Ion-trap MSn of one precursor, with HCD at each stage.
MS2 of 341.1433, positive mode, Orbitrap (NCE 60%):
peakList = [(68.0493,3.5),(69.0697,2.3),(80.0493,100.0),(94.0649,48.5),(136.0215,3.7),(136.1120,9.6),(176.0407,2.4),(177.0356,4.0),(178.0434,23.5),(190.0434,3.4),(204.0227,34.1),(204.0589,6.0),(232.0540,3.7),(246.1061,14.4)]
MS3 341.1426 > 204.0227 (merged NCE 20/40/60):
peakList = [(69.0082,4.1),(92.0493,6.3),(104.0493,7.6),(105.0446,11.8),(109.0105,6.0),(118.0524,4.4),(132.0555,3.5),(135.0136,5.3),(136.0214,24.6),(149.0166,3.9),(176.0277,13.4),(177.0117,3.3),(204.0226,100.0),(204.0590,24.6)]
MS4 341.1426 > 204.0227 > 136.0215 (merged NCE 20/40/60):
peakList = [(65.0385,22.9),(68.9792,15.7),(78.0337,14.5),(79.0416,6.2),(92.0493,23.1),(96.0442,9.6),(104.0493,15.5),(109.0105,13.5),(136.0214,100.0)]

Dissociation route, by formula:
C18H21N4OS+ -(C9H15N)-> C9H6N3OS+
1. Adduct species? [M+H]+
2. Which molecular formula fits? C18H20N4OS
3. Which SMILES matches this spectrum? CC(C)CC(C(=O)Nc1nc(-c2cccnc2)cs1)n1cccc1
